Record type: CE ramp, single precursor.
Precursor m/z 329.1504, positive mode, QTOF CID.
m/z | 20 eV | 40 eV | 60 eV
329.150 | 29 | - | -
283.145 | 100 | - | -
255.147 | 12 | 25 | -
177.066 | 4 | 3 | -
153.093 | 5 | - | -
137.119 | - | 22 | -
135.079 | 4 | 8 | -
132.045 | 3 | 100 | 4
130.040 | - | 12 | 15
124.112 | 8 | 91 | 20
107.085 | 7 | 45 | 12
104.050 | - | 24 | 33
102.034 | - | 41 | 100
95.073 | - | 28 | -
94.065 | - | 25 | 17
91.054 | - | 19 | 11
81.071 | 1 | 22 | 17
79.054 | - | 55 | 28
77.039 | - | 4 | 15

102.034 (C7H4N+) becomes the base peak at high energy, while 283.145 (C17H19N2O2+) holds that role at low energy.
adduct	[M+H]+
fragments	283.145 C17H19N2O2+, 255.147 C16H19N2O+, 137.119 C9H15N+, 132.045 C8H6NO+, 124.112 C8H14N+, 107.085 C8H11+, 104.050 C7H6N+, 102.034 C7H4N+
formula	C18H20N2O4
name	1-[2-(4-cyanophenoxy)acetyl]-octahydro-1H-indole-2-carboxylic acid
smiles	N#Cc1ccc(OCC(=O)N2C(C(=O)O)CC3CCCCC32)cc1
